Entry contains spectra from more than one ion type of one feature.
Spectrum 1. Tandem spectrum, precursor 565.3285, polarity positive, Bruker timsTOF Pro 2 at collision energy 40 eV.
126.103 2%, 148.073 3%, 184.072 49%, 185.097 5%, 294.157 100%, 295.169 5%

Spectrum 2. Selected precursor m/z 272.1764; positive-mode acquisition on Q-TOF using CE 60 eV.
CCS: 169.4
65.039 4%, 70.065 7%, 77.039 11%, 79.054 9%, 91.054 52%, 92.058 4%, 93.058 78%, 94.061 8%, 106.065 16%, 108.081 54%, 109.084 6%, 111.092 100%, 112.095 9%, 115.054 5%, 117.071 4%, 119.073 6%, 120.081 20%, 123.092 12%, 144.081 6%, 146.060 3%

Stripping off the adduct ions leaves 271.1696 from 565.3285 as [2M+Na]+; 271.1691 from 272.1764 as [M+H]+.
formula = C16H21N3O
fragments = from the [2M+Na]+ precursor, 294.157 C16H21N3NaO+, 184.072 C10H11NNaO+
smiles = Cc1ccc(NC(=O)CCn2nc(C)c(C)c2C)cc1
